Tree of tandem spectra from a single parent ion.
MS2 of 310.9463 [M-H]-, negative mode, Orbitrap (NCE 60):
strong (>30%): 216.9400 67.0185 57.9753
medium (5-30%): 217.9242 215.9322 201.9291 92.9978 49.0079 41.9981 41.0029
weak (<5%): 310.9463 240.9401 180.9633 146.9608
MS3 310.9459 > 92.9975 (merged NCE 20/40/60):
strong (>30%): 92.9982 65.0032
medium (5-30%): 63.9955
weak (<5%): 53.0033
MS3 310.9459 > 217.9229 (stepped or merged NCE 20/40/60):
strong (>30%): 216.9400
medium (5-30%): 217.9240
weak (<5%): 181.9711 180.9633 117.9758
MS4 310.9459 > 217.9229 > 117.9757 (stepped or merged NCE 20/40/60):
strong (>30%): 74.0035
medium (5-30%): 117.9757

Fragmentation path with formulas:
C12H5Cl2N2O2S- -(C7H4Cl2N2S)-> C5HO2-
1. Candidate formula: C12H6Cl2N2O2S
2. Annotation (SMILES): O=C(Nc1nc2c(Cl)ccc(Cl)c2s1)c1ccco1
